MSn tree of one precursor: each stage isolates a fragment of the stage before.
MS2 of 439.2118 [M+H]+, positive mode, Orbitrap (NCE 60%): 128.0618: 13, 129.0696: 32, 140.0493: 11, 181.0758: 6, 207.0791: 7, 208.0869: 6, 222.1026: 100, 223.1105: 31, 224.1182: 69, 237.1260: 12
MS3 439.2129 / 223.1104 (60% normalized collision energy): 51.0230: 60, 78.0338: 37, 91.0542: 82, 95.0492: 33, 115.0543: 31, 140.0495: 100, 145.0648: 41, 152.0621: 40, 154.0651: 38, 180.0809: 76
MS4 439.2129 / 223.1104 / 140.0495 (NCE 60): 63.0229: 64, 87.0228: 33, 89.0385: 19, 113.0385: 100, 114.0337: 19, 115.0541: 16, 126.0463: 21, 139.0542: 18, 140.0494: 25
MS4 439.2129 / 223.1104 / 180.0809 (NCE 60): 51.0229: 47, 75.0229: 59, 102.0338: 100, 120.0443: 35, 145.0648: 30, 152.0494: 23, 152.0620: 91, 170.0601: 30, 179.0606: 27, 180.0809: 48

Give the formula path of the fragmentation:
C27H27N4O2+, minus C13H14NO2 gives C14H13N3+, minus C4H7N2 gives C10H6N+
C27H27N4O2+, minus C13H14NO2 gives C14H13N3+, minus CH3N2 gives C13H10N+
Question: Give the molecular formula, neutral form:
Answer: C27H26N4O2
Question: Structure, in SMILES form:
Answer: Cc1nn(C)c2nc(-c3ccccc3)cc(C(=O)N3CCOC4(CCc5ccccc54)C3)c12
